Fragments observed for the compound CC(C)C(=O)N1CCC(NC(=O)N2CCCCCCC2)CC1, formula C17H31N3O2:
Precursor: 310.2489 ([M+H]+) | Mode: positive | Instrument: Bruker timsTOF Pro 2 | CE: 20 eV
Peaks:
84.081 0.02, 112.113 0.03, 114.128 0.17, 127.087 0.03, 140.108 1.00, 153.139 0.21, 197.129 0.26, 240.208 0.03, 310.249 0.51
Collision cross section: 174.8
